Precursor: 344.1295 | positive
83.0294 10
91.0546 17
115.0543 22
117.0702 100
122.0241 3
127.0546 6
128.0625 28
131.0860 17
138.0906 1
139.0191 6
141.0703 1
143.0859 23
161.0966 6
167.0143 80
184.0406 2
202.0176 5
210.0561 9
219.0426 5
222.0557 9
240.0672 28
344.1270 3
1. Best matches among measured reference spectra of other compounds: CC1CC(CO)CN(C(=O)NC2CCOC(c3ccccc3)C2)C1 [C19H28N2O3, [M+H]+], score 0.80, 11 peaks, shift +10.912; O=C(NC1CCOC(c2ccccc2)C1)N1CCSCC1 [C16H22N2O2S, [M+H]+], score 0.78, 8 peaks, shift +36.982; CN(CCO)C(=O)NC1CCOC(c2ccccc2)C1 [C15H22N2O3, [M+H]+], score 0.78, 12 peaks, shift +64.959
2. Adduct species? [M+H]+
3. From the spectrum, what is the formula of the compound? C19H18FNO4
4. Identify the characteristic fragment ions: 91.0546 = benzyl/tropylium
5. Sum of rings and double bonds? 11
6. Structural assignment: O=C(O)c1ccc(C(=O)NC2CCOC(c3ccccc3)C2)c(F)c1
7. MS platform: Bruker timsTOF Pro 2
8. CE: 20/40/60 eV combined
9. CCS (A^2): 180.8
